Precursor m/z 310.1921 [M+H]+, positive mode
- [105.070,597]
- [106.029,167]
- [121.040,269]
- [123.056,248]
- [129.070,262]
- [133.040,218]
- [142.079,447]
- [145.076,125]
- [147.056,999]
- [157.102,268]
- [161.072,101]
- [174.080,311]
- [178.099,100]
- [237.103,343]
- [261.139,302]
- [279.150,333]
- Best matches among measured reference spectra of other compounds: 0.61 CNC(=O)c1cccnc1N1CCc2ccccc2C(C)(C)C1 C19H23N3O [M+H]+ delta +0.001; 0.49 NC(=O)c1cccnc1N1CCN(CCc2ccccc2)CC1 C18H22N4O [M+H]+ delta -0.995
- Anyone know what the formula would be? C19H23N3O
- Which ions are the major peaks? 279.150 C18H19N2O+, 261.139 C18H17N2+, 237.103 C15H13N2O+, 174.080 C10H10N2O+, 147.056 C8H7N2O+, 142.079 C11H10+, 121.040 C6H5N2O+, 105.070 C8H9+
- Which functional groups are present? amide, benzene ring, pyridine, pyrrolidine
- Please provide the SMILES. CNC(=O)c1cccnc1N1CC(c2ccccc2C)CC1C
- MS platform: Bruker timsTOF Pro 2
- Collision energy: 40 eV
- CCS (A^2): 177.6
